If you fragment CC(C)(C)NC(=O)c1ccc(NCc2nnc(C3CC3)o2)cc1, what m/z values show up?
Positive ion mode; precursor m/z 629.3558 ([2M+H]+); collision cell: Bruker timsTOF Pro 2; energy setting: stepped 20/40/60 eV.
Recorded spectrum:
major:
315.1825 [C17H23N4O2+] 149.0714 [C8H9N2O+]
moderate:
242.0930 [C13H12N3O2+] 259.1193 [C13H15N4O2+] 111.0558 [C5H7N2O+] 205.1339 [C12H17N2O+]
